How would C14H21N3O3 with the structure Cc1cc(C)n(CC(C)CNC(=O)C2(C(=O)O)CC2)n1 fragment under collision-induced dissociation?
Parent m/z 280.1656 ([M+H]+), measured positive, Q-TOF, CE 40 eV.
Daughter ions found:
+++ > 30 %: 113.024 [C5H5O3+]	151.124 [C9H15N2+]	166.087 [C9H12NO2+]	124.040 [C6H6NO2+]	95.013 [C5H3O2+]	184.097 [C9H14NO3+]. ++ 5–30 %: 142.050 [C6H8NO3+]	112.040 [C5H6NO2+]	109.076 [C6H9N2+]	69.034 [C4H5O+]	98.060 [C5H8NO+]	97.076 [C5H9N2+].
CCS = 164.1
